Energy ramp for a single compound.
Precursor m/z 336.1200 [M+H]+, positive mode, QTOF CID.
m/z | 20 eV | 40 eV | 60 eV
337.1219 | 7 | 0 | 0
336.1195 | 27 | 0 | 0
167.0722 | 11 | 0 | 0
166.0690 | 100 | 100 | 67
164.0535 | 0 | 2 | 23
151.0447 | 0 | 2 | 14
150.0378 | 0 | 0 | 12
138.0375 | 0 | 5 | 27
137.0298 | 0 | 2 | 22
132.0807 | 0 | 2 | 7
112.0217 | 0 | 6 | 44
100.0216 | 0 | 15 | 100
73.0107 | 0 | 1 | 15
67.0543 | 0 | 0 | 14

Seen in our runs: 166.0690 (C9H12NS+) tops the low-energy scan, 100.0216 (C4H6NS+) tops the high-energy scan.
Q: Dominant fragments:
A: 166.0690 C9H12NS+, 164.0535 C9H10NS+, 151.0447 C8H9NS+, 150.0378 C8H8NS+, 138.0375 C7H8NS+, 137.0298 C7H7NS+, 112.0217 C5H6NS+, 100.0216 C4H6NS+
Q: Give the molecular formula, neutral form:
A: C16H21N3OS2
Q: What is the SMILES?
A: Cc1csc(C2(NC(=O)CCc3scnc3C)CCCC2)n1
